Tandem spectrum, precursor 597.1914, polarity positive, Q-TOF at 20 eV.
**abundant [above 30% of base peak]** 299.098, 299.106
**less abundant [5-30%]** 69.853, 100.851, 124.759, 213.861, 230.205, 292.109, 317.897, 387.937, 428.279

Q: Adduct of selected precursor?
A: [2M+H]+
Q: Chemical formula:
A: C14H13F3N2O2
Q: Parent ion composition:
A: C28H27F6N4O4+
